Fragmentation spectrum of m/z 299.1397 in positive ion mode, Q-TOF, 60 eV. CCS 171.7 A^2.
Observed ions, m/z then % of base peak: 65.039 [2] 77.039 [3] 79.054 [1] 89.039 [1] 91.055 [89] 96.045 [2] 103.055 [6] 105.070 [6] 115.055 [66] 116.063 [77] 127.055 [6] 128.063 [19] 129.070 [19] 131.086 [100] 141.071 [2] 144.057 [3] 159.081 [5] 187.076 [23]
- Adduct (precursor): [M+H]+
- Monoisotopic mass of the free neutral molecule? 298.1317
- Give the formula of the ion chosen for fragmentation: C17H19N2O3+
- Any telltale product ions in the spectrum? 77.039 = phenyl
- Which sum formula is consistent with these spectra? C17H18N2O3
- Equivalents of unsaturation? 10
- Can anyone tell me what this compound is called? 3,4,7-trimethyl-N-[2-(1,2-oxazol-3-yl)ethyl]-1-benzofuran-2-carboxamide
- Report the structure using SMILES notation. Cc1ccc(C)c2c(C)c(C(=O)NCCc3ccon3)oc12
